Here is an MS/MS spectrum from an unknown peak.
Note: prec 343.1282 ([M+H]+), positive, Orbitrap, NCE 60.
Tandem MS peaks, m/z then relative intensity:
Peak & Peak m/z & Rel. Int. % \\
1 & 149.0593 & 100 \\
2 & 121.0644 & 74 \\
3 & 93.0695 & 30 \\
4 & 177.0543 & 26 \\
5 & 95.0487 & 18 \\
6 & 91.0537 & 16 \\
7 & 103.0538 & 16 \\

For [M+H]+ the neutral molecule weighs 343.1282 - 1.0073 = 342.1209.
Filtering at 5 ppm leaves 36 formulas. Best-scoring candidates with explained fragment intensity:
C13H19ClN6O3 +0.6 ppm, 100%
C12H19N6O4P +1.1 ppm, 100%
C18H18N2O5 -1.9 ppm, 100%
C11H15FN8O4 +2.6 ppm, 100%
Candidate C18H18N2O5 preferred (-1.9 ppm, RDBE 11); candidates such as C13H19ClN6O3 achieve the same coverage only with more heteroatom kinds.
Reading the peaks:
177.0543 C10H9O3+, loss of C8H10N2O2
149.0593 C9H9O2+, loss of C9H10N2O3
121.0644 C8H9O+, loss of C10H10N2O4
103.0538 C8H7+, loss of C10H12N2O5
93.0695 C7H9+, loss of C11H10N2O5
91.0537 C7H7+, loss of C11H12N2O5; benzyl/tropylium
Matched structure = 2-(2,3-dihydro-1-benzofuran-5-yl)-2-[(4,5,6,7-tetrahydro-1,2-benzoxazol-3-yl)formamido]acetic acid, C18H18N2O5, O=C(NC(C(=O)O)c1ccc2c(c1)CCO2)c1noc2c1CCCC2
